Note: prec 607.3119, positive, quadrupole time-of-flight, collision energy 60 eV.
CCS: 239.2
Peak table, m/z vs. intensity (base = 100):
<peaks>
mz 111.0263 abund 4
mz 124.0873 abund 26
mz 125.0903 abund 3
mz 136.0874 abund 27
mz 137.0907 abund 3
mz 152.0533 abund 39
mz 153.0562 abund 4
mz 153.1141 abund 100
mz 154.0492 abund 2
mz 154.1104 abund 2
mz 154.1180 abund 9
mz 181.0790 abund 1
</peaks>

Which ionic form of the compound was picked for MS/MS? [2M+H]+. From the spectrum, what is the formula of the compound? C15H21N5S. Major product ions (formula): 153.1141 C7H13N4+, 152.0533 C8H10NS+, 136.0874 C7H10N3+, 124.0873 C6H10N3+, 111.0263 C6H7S+. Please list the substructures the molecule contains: secondary amine; thiazole. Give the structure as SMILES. Cc1nc2c(s1)C(NCc1nnc3n1CCCC3)CCC2.
